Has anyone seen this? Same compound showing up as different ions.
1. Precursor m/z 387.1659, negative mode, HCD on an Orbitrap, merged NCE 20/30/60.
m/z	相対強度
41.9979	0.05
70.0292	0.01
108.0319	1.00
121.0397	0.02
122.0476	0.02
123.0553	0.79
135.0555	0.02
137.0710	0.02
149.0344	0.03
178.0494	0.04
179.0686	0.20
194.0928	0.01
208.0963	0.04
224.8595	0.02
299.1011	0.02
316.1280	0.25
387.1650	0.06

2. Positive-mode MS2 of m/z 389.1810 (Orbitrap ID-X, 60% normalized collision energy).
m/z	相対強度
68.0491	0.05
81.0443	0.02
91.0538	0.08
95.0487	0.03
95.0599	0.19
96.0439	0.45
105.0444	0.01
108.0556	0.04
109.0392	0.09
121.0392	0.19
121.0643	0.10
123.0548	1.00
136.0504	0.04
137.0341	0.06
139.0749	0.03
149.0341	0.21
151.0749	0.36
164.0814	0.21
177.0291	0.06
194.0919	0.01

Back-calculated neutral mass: 388.1732 from 387.1659 as [M-H]-, 388.1737 from 389.1810 as [M+H]+.
formula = C19H24N4O5
fragments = from the [M-H]- precursor, 316.1280 C16H18N3O4-; 123.0553 C6H7N2O-; 108.0319 C5H4N2O-; 41.9979 CNO-
smiles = CCNC(=O)Nc1ccc(OCC(=O)NCc2cc(OC)cc(OC)c2)nc1
name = N-[(3,5-DIMETHOXYPHENYL)METHYL]-2-({5-[(ETHYLCARBAMOYL)AMINO]PYRIDIN-2-YL}OXY)ACETAMIDE
